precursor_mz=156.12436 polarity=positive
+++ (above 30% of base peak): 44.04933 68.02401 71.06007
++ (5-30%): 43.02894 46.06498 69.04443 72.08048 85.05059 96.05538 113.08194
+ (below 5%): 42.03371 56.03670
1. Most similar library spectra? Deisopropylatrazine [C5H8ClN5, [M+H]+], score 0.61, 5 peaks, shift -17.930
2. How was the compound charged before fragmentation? [M+H]+
3. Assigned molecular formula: C6H13N5
4. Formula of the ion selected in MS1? C6H14N5+
5. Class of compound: Triazines / Aminotriazines
6. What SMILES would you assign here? CC1N=C(N)NC(N(C)C)=N1
7. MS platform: Orbitrap ID-X
8. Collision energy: NCE 60%
